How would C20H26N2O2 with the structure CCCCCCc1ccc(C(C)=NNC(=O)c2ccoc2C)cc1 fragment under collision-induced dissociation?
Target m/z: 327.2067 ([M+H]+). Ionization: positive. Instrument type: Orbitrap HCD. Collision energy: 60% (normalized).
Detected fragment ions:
over 30%: m/z 91.054
5 to 30%: m/z 105.069 / 109.028 / 131.073 / 202.159
up to 5%: m/z 55.054
